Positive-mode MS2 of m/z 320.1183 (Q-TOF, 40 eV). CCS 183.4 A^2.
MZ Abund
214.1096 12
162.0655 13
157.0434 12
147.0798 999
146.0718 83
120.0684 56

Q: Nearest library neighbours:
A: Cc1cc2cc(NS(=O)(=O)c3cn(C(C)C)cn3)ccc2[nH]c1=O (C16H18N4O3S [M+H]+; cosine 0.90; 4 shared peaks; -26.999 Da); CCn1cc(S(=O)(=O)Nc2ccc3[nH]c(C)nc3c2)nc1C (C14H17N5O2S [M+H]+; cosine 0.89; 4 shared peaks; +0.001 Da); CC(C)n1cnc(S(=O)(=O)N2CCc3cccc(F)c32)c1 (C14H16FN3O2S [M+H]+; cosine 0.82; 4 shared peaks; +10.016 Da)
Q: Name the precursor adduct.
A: [M+H]+
Q: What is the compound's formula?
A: C14H17N5O2S
Q: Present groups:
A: aniline nitrogen; sulfonamide; benzene ring; imidazole
Q: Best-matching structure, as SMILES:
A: c1nc(S(=O)(=O)Nc2ccc3[nH]c(C)nc3c2)cn1C(C)C
